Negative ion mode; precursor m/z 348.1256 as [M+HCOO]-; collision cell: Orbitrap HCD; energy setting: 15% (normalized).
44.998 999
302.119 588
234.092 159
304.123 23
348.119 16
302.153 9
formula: C17H18FNO3
fragments: 302.119 C17H17FNO3-
neutral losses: CH2O2 (formic acid from the adduct) to 302.119
smiles: O=C(Cc1ccc(F)cc1)NCC(O)(c1ccco1)C1CC1
